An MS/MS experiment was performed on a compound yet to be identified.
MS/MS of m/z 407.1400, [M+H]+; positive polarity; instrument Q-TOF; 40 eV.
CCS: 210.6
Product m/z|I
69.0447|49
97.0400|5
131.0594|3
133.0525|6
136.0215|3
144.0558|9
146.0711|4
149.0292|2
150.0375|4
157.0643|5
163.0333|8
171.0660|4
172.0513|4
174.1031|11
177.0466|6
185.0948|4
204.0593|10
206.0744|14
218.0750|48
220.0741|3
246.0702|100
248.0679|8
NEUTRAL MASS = 406.1324
PRECURSOR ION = C19H19N8OS+
FRAGMENTS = 246.0702 C12H12N3OS+; 218.0750 C11H12N3S+; 206.0744 C10H12N3S+; 204.0593 C10H10N3S+; 174.1031 C10H12N3+; 150.0375 C8H8NS+
FORMULA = C19H18N8OS
RDBE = 15
GROUPS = amide, thioether, benzene ring
SMILES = Cc1ccc(-n2c(C)nnc2SCC(=O)Nc2ccc(-n3cnnn3)cc2)cc1
